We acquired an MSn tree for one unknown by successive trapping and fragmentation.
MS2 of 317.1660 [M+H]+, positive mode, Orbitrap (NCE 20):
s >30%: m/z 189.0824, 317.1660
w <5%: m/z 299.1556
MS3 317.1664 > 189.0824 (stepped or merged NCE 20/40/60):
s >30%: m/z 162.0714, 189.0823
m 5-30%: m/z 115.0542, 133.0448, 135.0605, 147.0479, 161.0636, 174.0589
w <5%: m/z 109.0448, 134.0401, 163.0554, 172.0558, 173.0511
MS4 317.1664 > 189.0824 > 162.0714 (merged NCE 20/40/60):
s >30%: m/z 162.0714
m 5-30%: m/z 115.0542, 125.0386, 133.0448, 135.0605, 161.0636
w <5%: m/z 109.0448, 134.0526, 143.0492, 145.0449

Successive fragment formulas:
C18H22FN2O2+ -(C7H12O2)-> C11H10FN2+ -(CHN)-> C10H9FN+
1. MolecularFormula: C18H21FN2O2
2. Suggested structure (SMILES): OC1CCC(C(O)CC2c3c(F)cccc3-c3cncn32)CC1
